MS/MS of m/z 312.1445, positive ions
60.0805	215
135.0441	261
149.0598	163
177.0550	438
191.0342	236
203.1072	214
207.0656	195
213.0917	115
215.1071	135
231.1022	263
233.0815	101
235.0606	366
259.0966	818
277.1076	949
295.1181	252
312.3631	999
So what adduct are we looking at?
[M+NH4]+
Exact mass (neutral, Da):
294.1103
Formula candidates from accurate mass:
C15H18O6 (+1.1 ppm), C8H15F5N4O2 (-2.9 ppm), C10H19ClN4O4 (+4.1 ppm), C14H13F3N4 (+4.9 ppm); 17 CHNOPSFCl formulas within 5 ppm
From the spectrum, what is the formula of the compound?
C15H18O6
What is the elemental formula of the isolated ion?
C15H22NO6+
Annotate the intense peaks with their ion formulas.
277.1076 C15H17O5+; 259.0966 C15H15O4+; 177.0550 C10H9O3+
Ring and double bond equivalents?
7
Into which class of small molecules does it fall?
Phenylpropanoids and polyketides / Isocoumarins and derivatives
Can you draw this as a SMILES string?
COc1cc(O)c2c(=O)oc(CC(O)CC(C)O)cc2c1
Name:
3-(2,4-dihydroxypentyl)-8-hydroxy-6-methoxyisochromen-1-one
MS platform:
Orbitrap ID-X
CE:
NCE 20/45/60 merged
